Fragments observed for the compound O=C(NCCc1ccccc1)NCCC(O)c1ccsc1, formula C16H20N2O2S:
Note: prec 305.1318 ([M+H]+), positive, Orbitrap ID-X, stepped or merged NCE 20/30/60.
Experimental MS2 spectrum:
```
m=44.9795 i=14
m=69.0446 i=3 = C3H5N2+
m=79.0544 i=16 = C6H7+
m=96.0081 i=2 = C4H2NO2+
m=97.0108 i=4 = C5H5S+
m=105.0700 i=3 = C8H9+
m=123.0263 i=100 = C7H7S+
m=140.0525 i=4 = C7H10NS+
m=167.0035 i=2
m=177.1021 i=25 = C10H13N2O+
m=179.0812 i=6
m=195.1120 i=2
m=287.1210 i=41 = C16H19N2OS+
```
